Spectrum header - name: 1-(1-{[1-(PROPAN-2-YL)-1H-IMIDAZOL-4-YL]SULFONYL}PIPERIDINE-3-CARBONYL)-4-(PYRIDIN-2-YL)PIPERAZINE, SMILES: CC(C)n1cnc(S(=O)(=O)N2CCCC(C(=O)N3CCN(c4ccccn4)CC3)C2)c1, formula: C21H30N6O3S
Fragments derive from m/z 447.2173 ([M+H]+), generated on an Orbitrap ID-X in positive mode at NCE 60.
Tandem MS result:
large (>30%): 191.0485 [C6H11N2O3S+]
medium (5-30%): 70.0648 [C4H8N+], 121.0757 [C7H9N2+], 149.0014, 164.1181 [C9H14N3+]
small (<5%): 87.0008 [C2H3N2S+], 109.0757 [C6H9N2+], 112.0754 [C6H10NO+], 114.9957 [C3H3N2OS+], 147.0914 [C9H11N2+], 157.0428 [C6H9N2OS+], 178.0975 [C9H12N3O+]
